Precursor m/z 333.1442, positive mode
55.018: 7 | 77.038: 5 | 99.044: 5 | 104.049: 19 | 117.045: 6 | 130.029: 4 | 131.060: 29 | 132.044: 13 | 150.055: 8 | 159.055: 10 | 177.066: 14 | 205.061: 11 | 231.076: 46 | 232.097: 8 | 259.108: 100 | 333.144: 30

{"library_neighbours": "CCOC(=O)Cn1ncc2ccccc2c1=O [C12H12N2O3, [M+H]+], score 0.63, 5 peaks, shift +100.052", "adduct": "[M+H]+", "formula": "C17H20N2O5", "fragments": "259.108 C14H15N2O3+, 231.076 C12H11N2O3+, 205.061 C10H9N2O3+, 177.066 C9H9N2O2+, 131.060 C8H7N2+", "smiles": "C1COC2(CCn3c2cc(C(CC)C(=O)OCC)c(C#N)c3=O)O1", "instrument": "Orbitrap ID-X, MSn scans merged into one pseudo-MS2", "collision_energy": "NCE 20/30/40/60 merged"}
